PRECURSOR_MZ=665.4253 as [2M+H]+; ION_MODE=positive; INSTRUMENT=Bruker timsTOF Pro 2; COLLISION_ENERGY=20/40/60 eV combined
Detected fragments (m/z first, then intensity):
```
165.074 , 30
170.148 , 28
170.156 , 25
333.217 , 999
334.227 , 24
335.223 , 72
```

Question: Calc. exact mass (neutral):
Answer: 332.2100
Question: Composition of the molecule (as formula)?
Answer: C19H28N2O3
Question: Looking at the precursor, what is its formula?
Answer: C38H57N4O6+
Question: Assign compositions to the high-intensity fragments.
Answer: 333.217 C19H29N2O3+
Question: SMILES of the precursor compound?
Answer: o1cc(C(=O)N2CCCC(C3CCOCC3)C2)c(C2CCCC2)n1
